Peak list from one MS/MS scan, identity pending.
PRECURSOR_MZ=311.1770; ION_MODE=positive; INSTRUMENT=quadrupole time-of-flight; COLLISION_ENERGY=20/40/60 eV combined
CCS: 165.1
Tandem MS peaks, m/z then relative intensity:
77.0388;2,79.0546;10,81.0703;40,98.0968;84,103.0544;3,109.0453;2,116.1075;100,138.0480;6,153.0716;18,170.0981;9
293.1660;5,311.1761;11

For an [M+H]+ ion, the uncharged species has mass 311.1770 - 1.0073 = 310.1697 Da.
Formula: C16H23FN2O3, +1.5 ppm, RDBE 6 (one of 25 candidates at 10 ppm).
Here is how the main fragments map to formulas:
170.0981 C9H13FNO+, loss of C7H11NO2
153.0716 C9H10FO+, loss of C7H14N2O2
138.0480 C8H7FO+, loss of C8H17N2O2
116.1075 C6H14NO+, loss of C10H10FNO2
98.0968 C6H12N+, loss of C10H12FNO3
81.0703 C6H9+, loss of C10H15FN2O3
79.0546 C6H7+, loss of C10H17FN2O3
Parts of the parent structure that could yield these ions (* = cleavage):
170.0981 *NCCc1ccc(F)c(OC)c1
153.0716 *CCc1ccc(F)c(OC)c1
138.0480 *Cc1ccc(F)c(OC)c1
116.1075 *NC1CCCCC1O
The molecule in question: 3-[2-(4-fluoro-3-methoxyphenyl)ethyl]-1-(2-hydroxycyclohexyl)urea (C16H23FN2O3), SMILES O=C(NCCc1ccc(F)c(OC)c1)NC1CCCCC1O.
